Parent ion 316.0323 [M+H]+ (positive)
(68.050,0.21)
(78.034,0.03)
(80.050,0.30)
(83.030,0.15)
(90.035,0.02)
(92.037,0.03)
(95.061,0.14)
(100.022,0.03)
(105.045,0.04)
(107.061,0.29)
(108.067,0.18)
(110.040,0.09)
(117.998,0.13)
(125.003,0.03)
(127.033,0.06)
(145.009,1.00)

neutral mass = 315.0245
formula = C12H11ClFN3O2S
precursor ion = C12H12ClFN3O2S+
fragments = 110.040 C6H5FN+, 108.067 C6H8N2+, 105.045 C6H5N2+, 95.061 C5H7N2+
smiles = O=S(=O)(Nc1ccc(F)c(Cl)c1)c1cnc2n1CCC2
instrument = Bruker timsTOF Pro 2
collision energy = 60 eV
ccs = 168.3
